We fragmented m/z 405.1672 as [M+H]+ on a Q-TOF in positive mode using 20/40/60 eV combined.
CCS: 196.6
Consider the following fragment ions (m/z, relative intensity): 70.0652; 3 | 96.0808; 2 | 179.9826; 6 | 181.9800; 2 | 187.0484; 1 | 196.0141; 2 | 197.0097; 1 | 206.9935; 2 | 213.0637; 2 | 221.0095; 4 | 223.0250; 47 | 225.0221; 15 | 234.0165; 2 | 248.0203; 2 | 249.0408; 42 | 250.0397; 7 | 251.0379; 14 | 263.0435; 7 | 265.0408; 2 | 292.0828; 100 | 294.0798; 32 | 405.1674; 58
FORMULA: C18H24ClF3N4O
SMILES: FC(F)(F)c1cnc(N2CCN(C(C)C(=O)N3CCCCC3)CC2)c(Cl)c1
